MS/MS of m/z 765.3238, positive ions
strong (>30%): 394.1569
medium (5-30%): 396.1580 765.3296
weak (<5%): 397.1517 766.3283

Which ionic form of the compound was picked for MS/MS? [2M+Na]+
Neutral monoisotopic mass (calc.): 371.1667
Q: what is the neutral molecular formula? C20H25N3O2S
Precursor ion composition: C40H50N6NaO4S2+
Which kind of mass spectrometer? Bruker timsTOF Pro 2
Energy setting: 20 eV
CCS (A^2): 284.1
